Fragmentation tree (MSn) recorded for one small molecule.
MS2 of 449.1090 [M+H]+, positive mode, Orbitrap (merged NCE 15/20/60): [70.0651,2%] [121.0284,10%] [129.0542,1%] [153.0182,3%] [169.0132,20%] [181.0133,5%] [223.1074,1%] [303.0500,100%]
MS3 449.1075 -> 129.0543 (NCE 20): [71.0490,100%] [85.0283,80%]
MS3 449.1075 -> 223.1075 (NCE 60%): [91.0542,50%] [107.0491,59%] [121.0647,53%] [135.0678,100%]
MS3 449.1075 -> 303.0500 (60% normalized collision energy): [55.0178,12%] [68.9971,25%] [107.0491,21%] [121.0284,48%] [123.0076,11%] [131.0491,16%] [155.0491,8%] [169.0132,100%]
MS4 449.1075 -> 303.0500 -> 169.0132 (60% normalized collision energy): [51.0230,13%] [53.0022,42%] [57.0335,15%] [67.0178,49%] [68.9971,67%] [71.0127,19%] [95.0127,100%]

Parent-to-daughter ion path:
C21H21O11+ -(C15H12O8)-> C6H9O3+
C21H21O11+ -(C6H10O4)-> C15H11O7+
formula	C21H20O11
class	Flavonoids / Flavonoid glycosides
name	Rhodionin
smiles	CC1OC(Oc2cc(O)c3c(=O)c(O)c(-c4ccc(O)cc4)oc3c2O)C(O)C(O)C1O
